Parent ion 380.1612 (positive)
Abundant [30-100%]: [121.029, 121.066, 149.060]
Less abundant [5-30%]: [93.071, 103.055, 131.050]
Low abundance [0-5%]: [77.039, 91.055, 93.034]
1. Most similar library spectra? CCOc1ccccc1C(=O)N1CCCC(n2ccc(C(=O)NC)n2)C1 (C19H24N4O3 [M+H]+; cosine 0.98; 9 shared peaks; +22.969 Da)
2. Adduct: [M+H]+
3. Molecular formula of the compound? C21H21N3O4
4. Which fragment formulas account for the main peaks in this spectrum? 149.060 C9H9O2+, 131.050 C9H7O+, 121.066 C8H9O+, 121.029 C7H5O2+, 103.055 C8H7+, 93.071 C7H9+, 93.034 C6H5O+, 91.055 C7H7+
5. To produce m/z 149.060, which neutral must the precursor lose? C12H13N3O2
6. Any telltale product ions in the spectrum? 77.039 = phenyl
7. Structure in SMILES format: CCOc1ccccc1C(=O)N1CCOCC1c1nc(-c2ccccc2)no1
8. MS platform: Bruker timsTOF Pro 2
9. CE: 40 eV
10. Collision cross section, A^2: 191.2
